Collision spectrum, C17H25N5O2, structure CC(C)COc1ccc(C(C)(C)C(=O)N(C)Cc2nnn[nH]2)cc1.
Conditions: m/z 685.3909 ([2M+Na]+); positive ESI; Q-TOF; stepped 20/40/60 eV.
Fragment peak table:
+++ [over 30%]: 354.1897
++ [5 to 30%]: 191.1419
+ [up to 5%]: 326.1953
